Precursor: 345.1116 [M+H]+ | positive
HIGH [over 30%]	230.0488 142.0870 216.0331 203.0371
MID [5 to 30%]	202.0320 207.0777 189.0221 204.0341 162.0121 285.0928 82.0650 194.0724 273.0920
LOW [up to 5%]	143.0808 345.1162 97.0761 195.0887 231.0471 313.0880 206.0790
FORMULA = C17H17ClN4O2
FRAGMENTS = 285.0928 C15H14ClN4+; 230.0488 C12H9ClN3+; 216.0331 C11H7ClN3+; 204.0341 C10H7ClN3+; 203.0371 C11H8ClN2+; 189.0221 C10H6ClN2+; 162.0121 C9H5ClN+; 142.0870 C7H12NO2+
SMILES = COCC(=O)N1CCN(c2c(C#N)cnc3ccc(Cl)cc23)CC1
NAME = 6-chloro-4-[4-(2-methoxyacetyl)piperazin-1-yl]quinoline-3-carbonitrile
INSTRUMENT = Bruker timsTOF Pro 2
COLLISION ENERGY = 40 eV
CCS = 182.0
